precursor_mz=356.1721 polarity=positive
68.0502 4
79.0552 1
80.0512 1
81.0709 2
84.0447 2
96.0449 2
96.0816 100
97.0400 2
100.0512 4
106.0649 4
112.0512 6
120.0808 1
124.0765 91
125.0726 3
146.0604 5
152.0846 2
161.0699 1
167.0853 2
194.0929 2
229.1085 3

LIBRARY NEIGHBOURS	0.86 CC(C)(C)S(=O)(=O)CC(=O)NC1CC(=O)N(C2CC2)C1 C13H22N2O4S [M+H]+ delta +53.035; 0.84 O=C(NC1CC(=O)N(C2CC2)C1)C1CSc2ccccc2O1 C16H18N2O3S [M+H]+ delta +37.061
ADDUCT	[M+H]+
FORMULA	C18H21N5O3
PRECURSOR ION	C18H22N5O3+
FRAGMENTS	229.1085 C12H13N4O+, 146.0604 C9H8NO+, 124.0765 C7H10NO+, 112.0512 C4H6N3O+, 106.0649 C7H8N+, 100.0512 C3H6N3O+, 96.0816 C6H10N+, 68.0502 C4H6N+
SMILES	Cc1ccc(N2N=C(C(=O)NC3CC(=O)N(C4CC4)C3)NCC2=O)cc1
INSTRUMENT	Bruker timsTOF Pro 2
COLLISION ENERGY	40 eV
CCS	197.5
